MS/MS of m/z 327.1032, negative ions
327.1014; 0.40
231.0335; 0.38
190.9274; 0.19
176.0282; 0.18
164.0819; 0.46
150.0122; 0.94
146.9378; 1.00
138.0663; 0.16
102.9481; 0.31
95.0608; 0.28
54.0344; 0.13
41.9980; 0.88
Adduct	[M-H]-
Neutral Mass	328.1106
Candidate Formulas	C11H21FN2O6S (+0.1 ppm), C15H16N6OS (-0.5 ppm), C13H26FO2PS2 (+2.7 ppm), C10H16F4N6S (+3.5 ppm); 35 CHNOPSFCl formulas within 5 ppm
Formula	C15H16N6OS
Precursor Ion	C15H15N6OS-
Fragments	231.0335 C10H7N4OS-; 95.0608 C5H7N2-; 41.9980 CNO-
Groups	amide; thiophene; pyrazole; pyrimidine
Smiles	Cc1cc(C(=O)NC2CN(c3ncnc4ccsc34)C2)n(C)n1
Instrument	Orbitrap ID-X
Collision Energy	NCE 30
